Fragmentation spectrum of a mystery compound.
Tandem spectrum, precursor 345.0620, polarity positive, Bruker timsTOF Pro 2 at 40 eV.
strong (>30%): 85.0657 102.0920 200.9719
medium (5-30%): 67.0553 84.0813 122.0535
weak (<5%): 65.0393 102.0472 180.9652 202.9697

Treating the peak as [M+H]+ leaves a neutral of 345.0620 - 1.0073 = 344.0547 Da.
Allowing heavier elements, C14H18BrFN2O2 fits at +3.4 ppm (RDBE 6).
Identify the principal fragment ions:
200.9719 C8H7BrF+, loss of C6H12N2O2
122.0535 C8H7F+, loss of C6H12BrN2O2
102.0920 C5H12NO+, loss of C9H7BrFNO
85.0657 C5H9O+, loss of C9H10BrFN2O
84.0813 C5H10N+, loss of C9H9BrFNO2
67.0553 C5H7+, loss of C9H12BrFN2O2
Likely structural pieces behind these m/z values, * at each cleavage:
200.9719 *CCc1cc(Br)ccc1F
122.0535 *CCc1cc(*)ccc1F
102.0920 *NC1CCCOC1
85.0657 *C1CCCOC1
Record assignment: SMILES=O=C(NCCc1cc(Br)ccc1F)NC1CCCOC1; formula=C14H18BrFN2O2
